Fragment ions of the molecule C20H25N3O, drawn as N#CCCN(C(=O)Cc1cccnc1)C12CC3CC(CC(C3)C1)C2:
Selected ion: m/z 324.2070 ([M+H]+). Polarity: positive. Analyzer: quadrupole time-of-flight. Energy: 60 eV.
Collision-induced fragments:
67.054; 0.083 | 77.039; 0.452 C6H5+ | 79.054; 0.743 C6H7+ | 81.070; 0.221 C6H9+ | 91.054; 0.360 | 92.050; 0.077 C6H6N+ | 93.057; 0.395 C6H7N+ | 93.070; 0.864 C7H9+ | 105.070; 0.083 | 107.086; 0.595 C8H11+ |
120.045; 0.244 C7H6NO+ | 135.117; 1.000 C10H15+ | 137.071; 0.021 C7H9N2O+ | 149.071; 0.076 C8H9N2O+ | 190.098; 0.069 C10H12N3O+
